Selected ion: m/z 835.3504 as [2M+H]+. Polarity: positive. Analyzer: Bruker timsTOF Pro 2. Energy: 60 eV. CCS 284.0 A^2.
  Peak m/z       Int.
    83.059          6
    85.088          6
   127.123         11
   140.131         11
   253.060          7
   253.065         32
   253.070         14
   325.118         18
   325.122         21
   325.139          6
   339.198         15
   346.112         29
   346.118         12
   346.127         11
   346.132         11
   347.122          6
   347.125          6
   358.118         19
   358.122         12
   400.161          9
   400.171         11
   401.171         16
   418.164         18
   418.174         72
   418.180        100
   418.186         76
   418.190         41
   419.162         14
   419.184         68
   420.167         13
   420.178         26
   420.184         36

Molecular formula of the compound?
C21H27N3O4S
Assign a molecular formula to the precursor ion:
C42H55N6O8S2+
Elucidated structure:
CCC(CO)N1CCN(S(=O)(=O)c2cccc(C(=O)Nc3ccccc3)c2)CC1
